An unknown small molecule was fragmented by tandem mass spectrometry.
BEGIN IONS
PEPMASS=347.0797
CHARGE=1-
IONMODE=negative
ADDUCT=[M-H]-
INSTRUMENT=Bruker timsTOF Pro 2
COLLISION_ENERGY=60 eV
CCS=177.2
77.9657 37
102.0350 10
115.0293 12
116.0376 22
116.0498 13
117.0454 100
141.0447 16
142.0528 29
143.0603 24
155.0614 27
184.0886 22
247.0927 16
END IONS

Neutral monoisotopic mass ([M-H]-): 347.0797 + 1.0073 = 348.0870 Da
Accurate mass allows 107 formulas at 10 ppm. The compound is C13H15F3N4O2S (+0.6 ppm, 7 rings plus double bonds).
MS2 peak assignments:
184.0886 C11H10N3-, loss of C2H4F3NO2S
155.0614 C10H7N2-, loss of C3H7F3N2O2S
117.0454 C7H5N2-, loss of C6H9F3N2O2S
116.0376 C7H4N2-, loss of C6H10F3N2O2S
77.9657 NO2S-, loss of C13H14F3N3
Substructures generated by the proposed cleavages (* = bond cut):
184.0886 *c1ccc(NC2CCN(*)C2)c(C#N)c1
117.0454 *Nc1ccc(*)cc1C#N
116.0376 *Nc1ccc(*)cc1C#N
77.9657 *S(N)(=O)=O
Identified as c1cc(NC2CCN(CC(F)(F)F)C2)c(C#N)cc1S(N)(=O)=O (molecular formula C13H15F3N4O2S).
